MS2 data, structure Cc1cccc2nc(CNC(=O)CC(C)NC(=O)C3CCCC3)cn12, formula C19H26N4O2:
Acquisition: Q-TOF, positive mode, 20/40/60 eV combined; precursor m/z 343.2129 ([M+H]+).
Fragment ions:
tall [over 30%]: 145.0771 [C9H9N2+]; 343.2141 [C19H27N4O2+]
medium [5 to 30%]: 162.1035 [C9H12N3+]; 230.1293 [C13H16N3O+]; 119.0615 [C7H7N2+]; 86.0606 [C4H8NO+]; 69.0703 [C5H9+]
short [up to 5%]: 204.1140 [C11H14N3O+]; 117.0455 [C7H5N2+]; 182.1181 [C10H16NO2+]; 247.1556 [C13H19N4O+]; 140.1081 [C8H14NO+]; 114.0927 [C6H12NO+]; 92.0499 [C6H6N+]
CCS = 183.0
